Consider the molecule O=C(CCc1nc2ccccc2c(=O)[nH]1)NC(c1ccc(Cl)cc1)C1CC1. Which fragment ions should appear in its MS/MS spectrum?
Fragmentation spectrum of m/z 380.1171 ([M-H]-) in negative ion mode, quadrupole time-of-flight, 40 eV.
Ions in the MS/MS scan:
Product m/z: 144.033 158.048 159.056 171.056 173.072 199.052 380.118
RelativeIntensity: 3 2 2 100 17 69 15
assignment: - - [C9H7N2O-] [C10H7N2O-] [C10H9N2O-] [C11H7N2O2-] [C21H19ClN3O2-]
Collision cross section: 191.9
